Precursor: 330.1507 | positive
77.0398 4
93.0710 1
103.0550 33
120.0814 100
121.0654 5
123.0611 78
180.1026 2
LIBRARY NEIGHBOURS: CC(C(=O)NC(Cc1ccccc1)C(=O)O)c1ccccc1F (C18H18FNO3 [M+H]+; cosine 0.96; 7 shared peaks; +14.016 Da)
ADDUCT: [M+H]+
CANDIDATE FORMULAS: C19H20FNO3 (+2.1 ppm), C17H17F2N5 (-5.4 ppm), C17H20ClN5 (+8.2 ppm), C13H25ClFNO5 (+8.8 ppm); 44 CHNOPSFCl formulas within 10 ppm
FORMULA: C19H20FNO3
PRECURSOR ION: C19H21FNO3+
FRAGMENTS: 123.0611 C8H8F+
GROUPS: ester; amide; methoxy; benzene ring; aryl fluoride
SMILES: COC(=O)C(Cc1ccccc1)NC(=O)C(C)c1cccc(F)c1
INSTRUMENT: Bruker timsTOF Pro 2
COLLISION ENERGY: 40 eV
CCS: 171.0
